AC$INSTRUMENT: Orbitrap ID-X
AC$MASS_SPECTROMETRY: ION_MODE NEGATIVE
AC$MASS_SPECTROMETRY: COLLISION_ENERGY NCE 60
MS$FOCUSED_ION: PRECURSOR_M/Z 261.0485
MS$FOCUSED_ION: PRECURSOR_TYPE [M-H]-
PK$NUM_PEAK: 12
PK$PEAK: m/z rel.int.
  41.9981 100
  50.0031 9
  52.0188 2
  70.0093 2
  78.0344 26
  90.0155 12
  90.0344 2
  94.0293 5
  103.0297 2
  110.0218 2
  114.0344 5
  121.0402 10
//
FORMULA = C10H9F3N2O3
GROUPS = carboxylic acid; amide; pyridine; trifluoromethyl
SMILES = O=C(O)c1cccc(C(=O)NCCC(F)(F)F)n1
